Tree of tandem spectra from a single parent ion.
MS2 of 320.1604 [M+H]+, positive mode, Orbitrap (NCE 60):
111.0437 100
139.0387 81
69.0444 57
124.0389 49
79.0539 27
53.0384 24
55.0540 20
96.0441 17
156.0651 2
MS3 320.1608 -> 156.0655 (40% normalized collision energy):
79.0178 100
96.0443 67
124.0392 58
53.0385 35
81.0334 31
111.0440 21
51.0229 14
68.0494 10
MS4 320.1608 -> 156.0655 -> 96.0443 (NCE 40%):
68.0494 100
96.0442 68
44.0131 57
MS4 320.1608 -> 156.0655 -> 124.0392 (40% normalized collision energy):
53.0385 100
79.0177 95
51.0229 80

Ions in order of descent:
C16H22N3O4+ -(C9H12N2O)-> C7H10NO3+ -(C2H4O2)-> C5H6NO+
C16H22N3O4+ -(C9H12N2O)-> C7H10NO3+ -(CH4O)-> C6H6NO2+
Question: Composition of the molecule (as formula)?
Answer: C16H21N3O4
Question: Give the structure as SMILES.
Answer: COCc1ccc(C(=O)NC2CC(Cn3ccnc3)CC2O)o1
